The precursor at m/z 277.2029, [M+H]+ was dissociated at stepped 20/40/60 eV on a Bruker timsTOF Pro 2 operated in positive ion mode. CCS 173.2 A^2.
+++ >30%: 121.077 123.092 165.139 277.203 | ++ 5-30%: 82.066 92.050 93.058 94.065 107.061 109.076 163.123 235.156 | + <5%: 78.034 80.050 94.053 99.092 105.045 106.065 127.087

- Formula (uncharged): C15H24N4O
- Compound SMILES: CC1C(=O)NCCN1Cc1ccc(N(C)C(C)C)nc1
